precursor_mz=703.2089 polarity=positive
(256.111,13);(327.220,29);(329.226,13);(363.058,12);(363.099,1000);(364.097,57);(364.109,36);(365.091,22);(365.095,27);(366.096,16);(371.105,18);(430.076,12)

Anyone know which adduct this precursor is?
[2M+Na]+
From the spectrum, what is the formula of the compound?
C15H20N2O5S
Can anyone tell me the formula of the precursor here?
C30H40N4NaO10S2+
Which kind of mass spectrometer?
Bruker timsTOF Pro 2
Which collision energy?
20 eV
CCS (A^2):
247.5
